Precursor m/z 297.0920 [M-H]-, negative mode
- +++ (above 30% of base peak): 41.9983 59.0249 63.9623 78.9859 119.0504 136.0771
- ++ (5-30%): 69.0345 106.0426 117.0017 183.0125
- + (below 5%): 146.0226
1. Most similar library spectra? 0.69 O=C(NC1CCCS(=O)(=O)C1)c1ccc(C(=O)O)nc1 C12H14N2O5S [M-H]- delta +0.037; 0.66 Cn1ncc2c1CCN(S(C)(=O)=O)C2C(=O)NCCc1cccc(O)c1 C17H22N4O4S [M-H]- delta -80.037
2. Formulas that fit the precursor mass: C12H16FN4O2P (-0.7 ppm), C13H18N2O4S (+1.8 ppm), C18H15FO3 (-4.2 ppm); 24 CHNOPSFCl formulas within 5 ppm
3. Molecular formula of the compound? C13H18N2O4S
4. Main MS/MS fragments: 78.9859 CH3O2S-, 63.9623 O2S-, 59.0249 CH3N2O-
5. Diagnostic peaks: 41.9983 = cyanate
6. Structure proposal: O=C(NCCc1ccc(O)cc1)NC1CCS(=O)(=O)C1
7. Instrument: Orbitrap ID-X
8. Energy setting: 60% (normalized)
